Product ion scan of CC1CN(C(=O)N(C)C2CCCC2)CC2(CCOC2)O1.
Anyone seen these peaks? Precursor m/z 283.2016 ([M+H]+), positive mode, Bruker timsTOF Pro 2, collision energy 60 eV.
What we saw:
83.049 100
88.076 56
71.050 45
126.093 43
72.044 41
69.070 41
95.076 30
70.066 25
82.066 23
110.097 18
84.047 18
138.091 15
98.098 15
68.050 13
205.144 3
Ion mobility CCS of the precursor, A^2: 166.7
